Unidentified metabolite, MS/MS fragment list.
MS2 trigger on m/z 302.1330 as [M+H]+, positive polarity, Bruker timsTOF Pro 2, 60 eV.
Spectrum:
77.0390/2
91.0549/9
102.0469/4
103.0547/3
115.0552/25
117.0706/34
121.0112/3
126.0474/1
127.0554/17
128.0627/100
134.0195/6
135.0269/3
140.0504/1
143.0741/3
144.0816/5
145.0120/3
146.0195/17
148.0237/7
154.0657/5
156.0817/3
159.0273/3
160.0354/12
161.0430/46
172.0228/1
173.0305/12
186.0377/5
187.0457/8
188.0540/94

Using [M+H]+, the arithmetic 302.1330 - 1.0073 gives 301.1257 Da for M.
Of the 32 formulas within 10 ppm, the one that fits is C16H19N3OS (+2.8 ppm, RDBE 9).
Going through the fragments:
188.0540 C11H10NS+, loss of C5H10N2O
173.0305 C10H7NS+, loss of C6H13N2O
128.0627 C10H8+, loss of C6H12N3OS
127.0554 C10H7+, loss of C6H13N3OS
117.0706 C9H9+, loss of C7H11N3OS
115.0552 C9H7+, loss of C7H13N3OS
91.0549 C7H7+, loss of C9H13N3OS; benzyl/tropylium
The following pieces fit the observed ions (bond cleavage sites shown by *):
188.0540 *Cc1ccc(-c2scnc2C)cc1
173.0305 *c1ccc(-c2scnc2C)cc1
91.0549 *Cc1ccc(*)cc1
Verdict: Cc1ncsc1-c1ccc(CN2CCC(C(N)=O)C2)cc1 (formula C16H19N3OS).
